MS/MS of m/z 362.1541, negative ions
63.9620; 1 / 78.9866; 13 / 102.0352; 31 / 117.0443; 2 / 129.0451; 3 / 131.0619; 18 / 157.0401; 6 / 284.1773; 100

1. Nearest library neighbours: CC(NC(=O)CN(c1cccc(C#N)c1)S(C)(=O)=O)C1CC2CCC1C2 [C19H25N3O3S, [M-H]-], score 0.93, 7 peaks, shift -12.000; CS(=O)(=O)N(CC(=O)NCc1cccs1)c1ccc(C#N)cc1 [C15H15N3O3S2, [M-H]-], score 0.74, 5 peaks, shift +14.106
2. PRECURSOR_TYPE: [M-H]-
3. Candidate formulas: C18H25N3O3S (-0.8 ppm), C19H18FN7 (+1.7 ppm), C18H28ClF2NS (+4.1 ppm), C10H21F4N7O3 (-7.8 ppm), C17H28Cl2FN3 (-8.4 ppm); 63 CHNOPSFCl formulas within 10 ppm
4. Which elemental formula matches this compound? C18H25N3O3S
5. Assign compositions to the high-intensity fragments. 284.1773 C17H22N3O-, 131.0619 C8H7N2-, 102.0352 C7H4N-
6. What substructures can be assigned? amide, aniline nitrogen, nitrile, sulfonamide, benzene ring, long alkyl chain
7. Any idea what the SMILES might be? CS(=O)(=O)N(CC(=O)NC1CCCCCCC1)c1cccc(C#N)c1
8. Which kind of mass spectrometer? Bruker timsTOF Pro 2
9. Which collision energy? stepped 20/40/60 eV
10. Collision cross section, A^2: 197.6
